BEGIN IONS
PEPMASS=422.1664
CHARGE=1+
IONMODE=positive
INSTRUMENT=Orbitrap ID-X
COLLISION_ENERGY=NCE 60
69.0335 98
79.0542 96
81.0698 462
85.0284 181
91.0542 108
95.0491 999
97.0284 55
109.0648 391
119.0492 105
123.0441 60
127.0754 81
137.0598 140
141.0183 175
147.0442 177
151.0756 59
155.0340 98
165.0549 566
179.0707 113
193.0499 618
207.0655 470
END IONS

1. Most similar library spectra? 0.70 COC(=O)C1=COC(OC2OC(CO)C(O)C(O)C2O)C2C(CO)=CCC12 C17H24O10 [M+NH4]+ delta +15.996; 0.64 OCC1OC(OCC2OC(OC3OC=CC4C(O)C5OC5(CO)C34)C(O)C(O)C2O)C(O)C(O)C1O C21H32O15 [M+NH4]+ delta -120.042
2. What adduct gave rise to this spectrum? [M+NH4]+
3. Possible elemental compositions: C17H28Cl2F2O4 (-1.7 ppm), C17H24O11 (+1.8 ppm), C23H26Cl2O2 (+3.9 ppm); 83 CHNOPSFCl formulas within 5 ppm
4. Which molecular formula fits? C17H24O11
5. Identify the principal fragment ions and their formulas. 193.0499 C10H9O4+, 165.0549 C9H9O3+, 95.0491 C6H7O+
6. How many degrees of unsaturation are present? 6
7. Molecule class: Lipids and lipid-like molecules > Prenol lipids > Terpene glycosides
8. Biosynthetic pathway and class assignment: Terpenoids / Monoterpenoids
9. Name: Hastatoside
10. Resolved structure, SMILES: C1=C(C(=O)OC)C2(O)C(=O)CC(C)C2C(OC2OC(CO)C(O)C(O)C2O)O1
11. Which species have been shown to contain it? Verbena officinalis, Penstemon secundiflorus and others
